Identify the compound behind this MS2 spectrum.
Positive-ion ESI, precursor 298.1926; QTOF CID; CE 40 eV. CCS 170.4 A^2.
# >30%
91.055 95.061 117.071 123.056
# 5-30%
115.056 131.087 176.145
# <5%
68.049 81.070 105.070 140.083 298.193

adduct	[M+H]+
neutral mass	297.1841
formula	C18H23N3O
rdbe	9
smiles	Cn1cc(CC(=O)N2CCCC2CCc2ccccc2)cn1
